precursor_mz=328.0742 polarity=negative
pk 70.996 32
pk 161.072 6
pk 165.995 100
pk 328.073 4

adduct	[M-H]-
neutral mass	329.0810
candidate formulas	C9H17F5NO4P (-0.2 ppm), C9H20N3O6PS (+1.3 ppm), C14H14F3N3OS (+1.5 ppm), C14H17F2N3S2 (-5.2 ppm); 72 CHNOPSFCl formulas within 10 ppm
formula	C14H14F3N3OS
fragments	165.995 C5H3F3NS-, 161.072 C9H9N2O-
smiles	Cc1cc(CNC(=O)c2sc(C(F)(F)F)nc2C)cc(C)n1
instrument	Bruker timsTOF Pro 2
collision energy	stepped 20/40/60 eV
ccs	176.6
